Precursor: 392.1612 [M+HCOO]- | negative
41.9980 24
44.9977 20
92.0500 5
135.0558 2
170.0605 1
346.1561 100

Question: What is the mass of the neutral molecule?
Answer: 347.1634
Question: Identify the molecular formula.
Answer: C21H21N3O2
Question: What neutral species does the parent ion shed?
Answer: CH2O2 (formic acid from the adduct) to 346.1561
Question: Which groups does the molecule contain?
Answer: amide, benzene ring, pyridine
Question: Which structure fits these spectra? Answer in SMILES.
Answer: Cc1ccc(C(=O)NCCCNC(=O)c2cccc3ccccc23)cn1
Question: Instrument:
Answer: Orbitrap ID-X, MSn scans merged into one pseudo-MS2
Question: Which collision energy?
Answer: merged NCE 15/20/40/60
